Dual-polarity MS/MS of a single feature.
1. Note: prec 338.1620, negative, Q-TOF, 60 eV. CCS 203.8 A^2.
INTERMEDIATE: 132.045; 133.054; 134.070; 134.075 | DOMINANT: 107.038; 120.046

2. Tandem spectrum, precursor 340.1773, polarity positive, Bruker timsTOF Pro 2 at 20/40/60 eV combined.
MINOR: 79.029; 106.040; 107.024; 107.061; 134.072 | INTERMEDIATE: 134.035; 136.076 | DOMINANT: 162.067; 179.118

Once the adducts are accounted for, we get 339.1693 from 338.1620 as [M-H]-, 339.1700 from 340.1773 as [M+H]+.
Question: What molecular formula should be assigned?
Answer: C18H21N5O2
Question: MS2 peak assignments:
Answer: from the [M-H]- precursor, 132.045 C8H6NO-; 120.046 C7H6NO-; 107.038 C4H3N4-
Question: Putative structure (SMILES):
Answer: O=C(Nc1cnc(C2CC2)nc1)N1CCN(c2ccc(O)cc2)CC1
